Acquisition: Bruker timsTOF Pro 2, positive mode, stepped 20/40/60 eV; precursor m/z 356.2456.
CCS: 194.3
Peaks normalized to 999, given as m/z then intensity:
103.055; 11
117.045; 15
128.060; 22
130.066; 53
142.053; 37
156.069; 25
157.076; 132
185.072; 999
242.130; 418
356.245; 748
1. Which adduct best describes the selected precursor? [M+H]+
2. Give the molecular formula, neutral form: C20H29N5O
3. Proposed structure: CCN1CCN(CCCNC(=O)c2ccc(-n3cc(C)cn3)cc2)CC1
